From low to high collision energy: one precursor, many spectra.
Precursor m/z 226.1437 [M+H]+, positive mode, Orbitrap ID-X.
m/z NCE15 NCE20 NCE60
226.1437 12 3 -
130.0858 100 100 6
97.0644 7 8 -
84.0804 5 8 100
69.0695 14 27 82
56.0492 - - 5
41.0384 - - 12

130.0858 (C6H12NO2+) rules the low-energy spectrum, and 84.0804 (C5H10N+) rules the high-energy one.
- Anyone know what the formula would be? C12H19NO3
- Tentative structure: O=C(O)C1CCCCN1C(=O)C1CCCC1
